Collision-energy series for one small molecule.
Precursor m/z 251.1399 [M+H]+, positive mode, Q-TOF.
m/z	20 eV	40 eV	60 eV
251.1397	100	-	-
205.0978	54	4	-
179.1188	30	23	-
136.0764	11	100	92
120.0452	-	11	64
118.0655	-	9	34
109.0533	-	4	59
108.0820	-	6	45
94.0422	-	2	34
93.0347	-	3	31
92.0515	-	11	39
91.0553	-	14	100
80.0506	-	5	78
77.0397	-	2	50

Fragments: 205.0978 C11H13N2O2+, 179.1188 C10H15N2O+, 136.0764 C8H10NO+, 120.0452 C7H6NO+, 118.0655 C8H8N+, 109.0533 C6H7NO+, 108.0820 C7H10N+, 94.0422 C6H6O+
Formula: C13H18N2O3
Smiles: CCOC(=O)N1CCN(c2ccccc2O)CC1
